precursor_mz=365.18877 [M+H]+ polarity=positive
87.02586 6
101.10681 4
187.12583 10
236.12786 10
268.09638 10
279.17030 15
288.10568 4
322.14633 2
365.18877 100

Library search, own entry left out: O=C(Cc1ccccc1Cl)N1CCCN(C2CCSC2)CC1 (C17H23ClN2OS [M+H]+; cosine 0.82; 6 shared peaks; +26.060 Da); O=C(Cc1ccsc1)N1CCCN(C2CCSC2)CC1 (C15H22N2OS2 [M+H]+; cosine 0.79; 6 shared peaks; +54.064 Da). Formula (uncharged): C19H28N2O3S. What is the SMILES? C1CC(N2CCCN(C(=O)Cc3ccc(OC)c(OC)c3)CC2)CS1. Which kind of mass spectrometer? Orbitrap ID-X. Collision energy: 20% (normalized).
